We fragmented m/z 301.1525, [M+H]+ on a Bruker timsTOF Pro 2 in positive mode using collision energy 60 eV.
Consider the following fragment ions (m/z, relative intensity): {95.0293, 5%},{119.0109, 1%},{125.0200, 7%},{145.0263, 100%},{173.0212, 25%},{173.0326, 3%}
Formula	C15H19F3N2O
Smiles	CC(N)C1CCN(C(=O)c2ccc(F)c(C(F)F)c2)CC1
